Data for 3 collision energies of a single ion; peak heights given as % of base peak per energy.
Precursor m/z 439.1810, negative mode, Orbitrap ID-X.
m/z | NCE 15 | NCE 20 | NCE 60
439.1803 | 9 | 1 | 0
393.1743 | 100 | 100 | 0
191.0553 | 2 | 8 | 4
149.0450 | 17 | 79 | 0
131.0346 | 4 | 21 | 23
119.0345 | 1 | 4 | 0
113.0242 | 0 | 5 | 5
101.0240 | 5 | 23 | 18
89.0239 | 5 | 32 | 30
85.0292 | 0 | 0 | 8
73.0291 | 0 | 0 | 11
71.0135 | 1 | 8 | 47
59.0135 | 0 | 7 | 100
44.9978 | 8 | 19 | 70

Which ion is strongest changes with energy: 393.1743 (C17H29O10-) at the low end, 59.0135 (C2H3O2-) at the high end.
- Adduct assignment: [M+HCOO]-
- Proposed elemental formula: C17H30O10
- Predicted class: Lipids and lipid-like molecules > Fatty Acyls > Fatty acyl glycosides
- Proposed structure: CCC=CCCOC1OC(COC2OCC(O)C(O)C2O)C(O)C(O)C1O
- Compound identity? (Z)-3-Hexenylvicianoside
